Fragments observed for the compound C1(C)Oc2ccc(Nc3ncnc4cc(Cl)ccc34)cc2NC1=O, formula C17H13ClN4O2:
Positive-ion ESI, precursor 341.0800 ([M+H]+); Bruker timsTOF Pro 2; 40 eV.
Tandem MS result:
270.043, 87.3
285.054, 16.8
286.066, 17.5
297.054, 19.5
313.086, 100.0
341.081, 71.7
Ion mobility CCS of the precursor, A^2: 184.7
